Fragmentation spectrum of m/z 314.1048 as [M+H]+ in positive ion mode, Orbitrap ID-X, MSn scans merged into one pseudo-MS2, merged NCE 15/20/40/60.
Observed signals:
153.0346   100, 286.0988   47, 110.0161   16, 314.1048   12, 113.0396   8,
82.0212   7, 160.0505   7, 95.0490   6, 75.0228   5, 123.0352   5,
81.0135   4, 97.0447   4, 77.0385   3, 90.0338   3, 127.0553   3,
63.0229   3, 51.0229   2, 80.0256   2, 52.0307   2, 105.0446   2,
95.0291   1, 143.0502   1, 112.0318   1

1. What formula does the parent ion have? C15H13FN5O2+
2. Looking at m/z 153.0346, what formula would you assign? C8H6FO2+
3. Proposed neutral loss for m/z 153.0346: C7H7N5
4. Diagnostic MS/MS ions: 77.0385 = phenyl
5. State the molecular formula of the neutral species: C15H12FN5O2
6. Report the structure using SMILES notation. COc1ccc(C(=O)Nc2cccc(-c3nn[nH]n3)c2)c(F)c1
